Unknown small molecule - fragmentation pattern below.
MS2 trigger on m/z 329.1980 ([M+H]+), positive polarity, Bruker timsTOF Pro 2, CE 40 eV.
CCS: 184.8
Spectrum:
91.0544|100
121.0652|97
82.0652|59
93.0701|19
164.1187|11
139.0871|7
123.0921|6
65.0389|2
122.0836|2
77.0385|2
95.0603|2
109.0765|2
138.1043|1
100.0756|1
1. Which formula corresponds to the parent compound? C18H24N4O2
2. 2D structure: COc1ccccc1CNC(=O)C(C)N1CC(n2cc(C)cn2)C1
